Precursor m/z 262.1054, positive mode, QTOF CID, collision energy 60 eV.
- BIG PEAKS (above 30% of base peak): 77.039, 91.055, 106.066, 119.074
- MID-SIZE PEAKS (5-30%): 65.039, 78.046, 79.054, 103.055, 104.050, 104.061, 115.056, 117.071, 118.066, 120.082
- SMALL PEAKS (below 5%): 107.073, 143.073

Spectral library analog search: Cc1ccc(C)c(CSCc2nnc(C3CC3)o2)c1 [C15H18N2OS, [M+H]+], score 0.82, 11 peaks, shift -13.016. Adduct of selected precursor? [M+H]+. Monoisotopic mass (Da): 261.0977. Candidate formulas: C12H14F3NO2 (+1.8 ppm), C8H16N5O3P (-3.6 ppm), C7H17F2N3O3S (+8.6 ppm); 17 CHNOPSFCl formulas within 10 ppm. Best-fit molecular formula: C12H14F3NO2. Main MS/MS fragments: 107.073 C7H9N+; 104.061 C8H8+; 77.039 C6H5+. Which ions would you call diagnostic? 77.039 = phenyl. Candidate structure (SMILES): CCc1cccc(C)c1NC(=O)OCC(F)(F)F.
